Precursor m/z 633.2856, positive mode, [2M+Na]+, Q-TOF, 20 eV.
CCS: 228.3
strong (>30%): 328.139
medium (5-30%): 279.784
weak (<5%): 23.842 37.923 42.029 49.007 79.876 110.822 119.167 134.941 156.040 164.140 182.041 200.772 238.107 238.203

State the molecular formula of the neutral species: C14H19N5O3
Q: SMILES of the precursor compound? CCOC(=O)N1CCCC(c2nc(-c3nc(C)c[nH]3)no2)C1
